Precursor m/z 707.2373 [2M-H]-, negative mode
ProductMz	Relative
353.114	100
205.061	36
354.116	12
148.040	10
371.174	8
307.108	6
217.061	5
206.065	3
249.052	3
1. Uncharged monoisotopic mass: 354.1216
2. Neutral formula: C19H18N2O5
3. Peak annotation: 353.114 C19H17N2O5-; 307.108 C18H15N2O3-; 217.061 C11H9N2O3-; 205.061 C10H9N2O3-; 148.040 C8H6NO2-
4. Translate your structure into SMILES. c1c(C(=O)N(CCc2ccccc2)CC(=O)O)ccc2c1NC(=O)CO2
5. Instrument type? Bruker timsTOF Pro 2
6. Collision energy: stepped 20/40/60 eV
7. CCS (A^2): 265.2
